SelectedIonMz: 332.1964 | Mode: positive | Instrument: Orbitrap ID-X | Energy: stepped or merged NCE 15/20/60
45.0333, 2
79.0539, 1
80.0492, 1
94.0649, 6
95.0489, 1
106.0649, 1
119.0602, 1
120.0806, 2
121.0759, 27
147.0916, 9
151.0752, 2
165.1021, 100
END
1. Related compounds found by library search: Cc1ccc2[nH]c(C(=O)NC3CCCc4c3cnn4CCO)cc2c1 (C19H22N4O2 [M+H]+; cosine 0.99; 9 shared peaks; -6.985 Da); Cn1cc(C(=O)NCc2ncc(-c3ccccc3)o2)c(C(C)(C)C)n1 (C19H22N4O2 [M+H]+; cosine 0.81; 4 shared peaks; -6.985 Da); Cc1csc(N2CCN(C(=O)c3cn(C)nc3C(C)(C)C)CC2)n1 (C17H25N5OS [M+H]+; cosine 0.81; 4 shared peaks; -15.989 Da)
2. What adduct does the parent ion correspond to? [M+H]+
3. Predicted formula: C18H25N3O3
4. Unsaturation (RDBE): 8
5. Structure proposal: COc1ccc(OC)c(CNC2CCCc3c2cnn3CCO)c1
